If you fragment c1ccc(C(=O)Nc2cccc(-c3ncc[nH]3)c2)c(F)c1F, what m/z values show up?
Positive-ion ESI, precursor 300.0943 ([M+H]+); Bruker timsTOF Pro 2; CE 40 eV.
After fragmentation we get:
mz	Relative intensity
300.0947	49
282.0840	5
186.0665	6
161.0716	22
159.0797	25
143.0608	22
141.0152	100
132.0689	12
120.0449	2
113.0200	8
CCS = 171.2
